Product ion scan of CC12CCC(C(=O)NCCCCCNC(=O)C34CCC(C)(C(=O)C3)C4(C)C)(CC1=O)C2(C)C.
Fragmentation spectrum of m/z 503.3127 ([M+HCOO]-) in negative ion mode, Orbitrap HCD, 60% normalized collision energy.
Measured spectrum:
#mass, Int., Annotation
41.9979, 20, CNO-
44.9976, 100, 
109.0650, 2, C7H9O-
111.0806, 5, C7H11O-
149.0959, 4, C10H13O-
151.1116, 88, C10H15O-
194.1171, 69, C11H16NO2-
262.1793, 16, C16H24NO2-
279.2060, 3, C16H27N2O2-
305.1851, 7, C17H25N2O3-
457.3045, 9, C27H41N2O4-
